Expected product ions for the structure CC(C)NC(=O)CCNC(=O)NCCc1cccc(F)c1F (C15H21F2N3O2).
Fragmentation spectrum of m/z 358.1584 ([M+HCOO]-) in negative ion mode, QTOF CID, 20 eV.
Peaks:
- INTENSE [> 30 %]: 129.1034 [C6H13N2O-], 172.1092 [C7H14N3O2-]
- MODERATE [5–30 %]: 112.0762 [C6H10NO-], 155.0816 [C7H11N2O2-], 312.1502 [C15H20F2N3O2-]
- FAINT [≤ 5 %]: 199.0667
Collision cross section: 181.1
